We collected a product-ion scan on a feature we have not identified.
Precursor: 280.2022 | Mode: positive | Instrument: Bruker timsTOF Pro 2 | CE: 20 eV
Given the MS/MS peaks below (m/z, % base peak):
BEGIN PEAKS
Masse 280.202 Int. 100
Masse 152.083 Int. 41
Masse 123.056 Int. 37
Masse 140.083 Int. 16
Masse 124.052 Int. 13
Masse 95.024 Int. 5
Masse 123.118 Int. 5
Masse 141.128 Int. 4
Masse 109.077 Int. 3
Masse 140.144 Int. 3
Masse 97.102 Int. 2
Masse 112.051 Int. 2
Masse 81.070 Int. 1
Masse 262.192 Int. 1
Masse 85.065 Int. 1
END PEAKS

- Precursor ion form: [M+H]+
- What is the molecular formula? C15H25N3O2
- Title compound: N-{[(2S,3R)-2-tert-butyloxolan-3-yl]methyl}-1-ethyl-1H-pyrazole-5-carboxamide
- Proposed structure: CCn1nccc1C(=O)NCC1CCOC1C(C)(C)C
